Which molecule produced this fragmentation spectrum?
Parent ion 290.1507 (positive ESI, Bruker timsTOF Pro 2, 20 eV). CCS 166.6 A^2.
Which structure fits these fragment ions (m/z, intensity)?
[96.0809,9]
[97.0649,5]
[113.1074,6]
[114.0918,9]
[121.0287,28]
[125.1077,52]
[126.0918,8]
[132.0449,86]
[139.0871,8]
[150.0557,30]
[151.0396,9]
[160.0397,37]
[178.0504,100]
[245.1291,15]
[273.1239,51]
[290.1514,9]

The [M+H]+ assignment implies a neutral mass of 290.1507 - 1.0073 = 289.1434 Da.
For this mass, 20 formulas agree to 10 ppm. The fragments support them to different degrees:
C15H19N3O3 +2.7 ppm, 100%
C13H21F2N3S +3.5 ppm, 50%
C10H20ClN7O +5.7 ppm, 43%
C9H20N7O2P +6.3 ppm, 46%
C8H16FN9O2 +8.0 ppm, 43%
C13H21F2N3S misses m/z 132.0449; C15H19N3O3 gets it as C8H6NO+.
Formula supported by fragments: C15H19N3O3, +2.7 ppm, RDBE 8.
Assign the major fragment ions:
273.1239 C15H17N2O3+, loss of ammonia (H3N)
245.1291 C14H17N2O2+, loss of formamide (or NH3 + CO) (CH3NO)
160.0397 C9H6NO2+, loss of C6H14N2O
150.0557 C8H8NO2+, loss of C7H12N2O
139.0871 C7H11N2O+, loss of C8H9NO2
132.0449 C8H6NO+, loss of C7H14N2O2
125.1077 C7H13N2+, loss of C8H7NO3
121.0287 C7H5O2+, loss of C8H15N3O
113.1074 C6H13N2+, loss of C9H7NO3
In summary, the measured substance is CC(C)CCc1noc(COc2ccccc2C(N)=O)n1, of composition C15H19N3O3.
